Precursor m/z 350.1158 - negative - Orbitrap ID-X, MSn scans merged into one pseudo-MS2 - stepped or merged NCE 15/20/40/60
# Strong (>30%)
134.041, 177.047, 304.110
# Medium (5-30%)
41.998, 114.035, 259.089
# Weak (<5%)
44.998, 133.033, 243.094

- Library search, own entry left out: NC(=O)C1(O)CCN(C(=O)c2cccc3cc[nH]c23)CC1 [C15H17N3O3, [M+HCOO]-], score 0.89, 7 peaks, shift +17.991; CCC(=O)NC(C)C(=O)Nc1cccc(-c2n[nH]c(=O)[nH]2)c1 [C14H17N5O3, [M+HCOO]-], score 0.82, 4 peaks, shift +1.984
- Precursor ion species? [M+HCOO]-
- Neutral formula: C15H16FN3O3
- Which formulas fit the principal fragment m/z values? 304.110 C15H15FN3O3-; 259.089 C14H12FN2O2-; 177.047 C9H6FN2O-; 134.041 C8H5FN-; 41.998 CNO-
- Detected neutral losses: CH2O2 (formic acid from the adduct) to 304.110
- SMILES: NC(=O)C1(O)CCN(C(=O)c2cc3c(F)cccc3[nH]2)CC1
